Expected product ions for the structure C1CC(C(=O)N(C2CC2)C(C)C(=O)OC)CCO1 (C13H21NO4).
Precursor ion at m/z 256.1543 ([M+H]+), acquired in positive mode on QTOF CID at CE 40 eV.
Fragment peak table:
#Product m/z	Int.
84.0813	100.0
85.0654	30.9
67.0549	15.9
144.1023	12.3
73.0655	3.6
Collision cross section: 155.1
